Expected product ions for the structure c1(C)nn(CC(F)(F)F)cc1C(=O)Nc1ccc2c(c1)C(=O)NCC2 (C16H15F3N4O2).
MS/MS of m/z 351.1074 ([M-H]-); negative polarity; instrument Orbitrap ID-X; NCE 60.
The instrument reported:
strong (>30%): 41.9981 [CNO-] 51.0236 68.9952 [CF3-] 143.0418 [C6H5F2N2-] 161.0715 [C9H9N2O-] 163.0482 [C6H6F3N2-] 187.0508 [C10H7N2O2-]
medium (5-30%): 127.9949 132.0449 [C8H6NO-]
